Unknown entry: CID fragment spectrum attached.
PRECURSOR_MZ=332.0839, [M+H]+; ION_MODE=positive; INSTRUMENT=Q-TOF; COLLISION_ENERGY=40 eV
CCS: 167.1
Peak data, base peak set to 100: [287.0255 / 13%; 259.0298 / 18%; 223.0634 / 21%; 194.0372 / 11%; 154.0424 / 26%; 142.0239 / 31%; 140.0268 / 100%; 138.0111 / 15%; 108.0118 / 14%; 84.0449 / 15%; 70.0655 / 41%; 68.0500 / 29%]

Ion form [M+H]+; neutral M computed as 332.0839 - 1.0073 = 331.0766.
Taking C13H18ClN3O3S from the 77 candidates at 10 ppm (+2.7 ppm error, RDBE 6).
Explained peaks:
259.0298 C10H12ClN2O2S+, loss of C3H7NO
223.0634 C11H12ClN2O+, loss of C2H7NO2S
154.0424 C8H9ClN+, loss of C5H10N2O3S
140.0268 C7H7ClN+, loss of C6H12N2O3S
138.0111 C7H5ClN+, loss of C6H14N2O3S
70.0655 C4H8N+, loss of C9H11ClN2O3S; pyrrolinium (proline/pyrrolidine immonium)
68.0500 C4H6N+, loss of C9H13ClN2O3S
Product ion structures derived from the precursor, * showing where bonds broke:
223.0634 *N(C)C1CCN(c2ccccc2Cl)C1=O
154.0424 *CCN(*)c1ccccc1Cl
140.0268 *CN(*)c1ccccc1Cl
138.0111 *CN(*)c1ccccc1Cl
ID: CN(C)S(=O)(=O)N(C)C1CCN(c2ccccc2Cl)C1=O  FORMULA: C13H18ClN3O3S
Heads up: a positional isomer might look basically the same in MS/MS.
